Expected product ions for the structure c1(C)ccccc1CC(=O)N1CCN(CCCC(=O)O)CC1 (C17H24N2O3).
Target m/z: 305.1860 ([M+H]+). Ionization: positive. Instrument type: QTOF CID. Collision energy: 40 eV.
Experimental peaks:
77.0384: I = 0.04 C6H5+
79.0539: I = 0.05 C6H7+
84.0685: I = 0.08 C4H8N2+
87.0440: I = 0.26 C4H7O2+
87.0913: I = 0.14 C4H11N2+
105.0701: I = 1.00 C8H9+
112.0757: I = 0.23 C6H10NO+
137.1084: I = 0.05 C8H13N2+
155.1183: I = 0.27 C8H15N2O+
173.1289: I = 0.40 C8H17N2O2+
176.1094: I = 0.04 C11H14NO+
202.1246: I = 0.04 C13H16NO+
CCS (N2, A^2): 172.1
